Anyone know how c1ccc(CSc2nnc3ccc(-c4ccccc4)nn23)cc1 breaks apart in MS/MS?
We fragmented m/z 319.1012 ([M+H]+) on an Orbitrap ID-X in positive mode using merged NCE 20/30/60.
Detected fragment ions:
m/z:65.0387 rel_int:3 / m/z:91.0542 rel_int:100 / m/z:170.0721 rel_int:2 / m/z:180.9842 rel_int:10 / m/z:227.0401 rel_int:3 / m/z:228.0468 rel_int:5 / m/z:319.1011 rel_int:68
